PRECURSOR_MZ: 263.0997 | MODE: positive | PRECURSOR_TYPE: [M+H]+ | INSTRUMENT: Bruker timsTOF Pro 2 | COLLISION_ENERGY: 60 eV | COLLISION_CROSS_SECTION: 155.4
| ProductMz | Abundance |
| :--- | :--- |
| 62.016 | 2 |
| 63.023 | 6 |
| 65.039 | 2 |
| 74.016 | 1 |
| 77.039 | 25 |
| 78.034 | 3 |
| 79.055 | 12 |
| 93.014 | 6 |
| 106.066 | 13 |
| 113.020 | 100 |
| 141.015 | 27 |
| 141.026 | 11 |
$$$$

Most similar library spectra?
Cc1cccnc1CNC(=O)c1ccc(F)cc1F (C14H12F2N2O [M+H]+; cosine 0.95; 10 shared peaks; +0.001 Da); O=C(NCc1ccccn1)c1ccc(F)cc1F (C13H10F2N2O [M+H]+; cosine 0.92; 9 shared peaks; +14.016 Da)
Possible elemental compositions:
C14H12F2N2O (+2.5 ppm), C8H14N4O6 (+4.2 ppm), C6H16F2N4O3S (+5.0 ppm); 22 CHNOPSFCl formulas within 10 ppm
Provide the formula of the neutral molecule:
C14H12F2N2O
Fragment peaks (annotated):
141.015 C7H3F2O+, 113.020 C6H3F2+, 106.066 C7H8N+, 93.014 C6H2F+, 78.034 C5H4N+, 77.039 C6H5+, 63.023 C5H3+
Connectivity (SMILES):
Cc1cccnc1CNC(=O)c1cccc(F)c1F
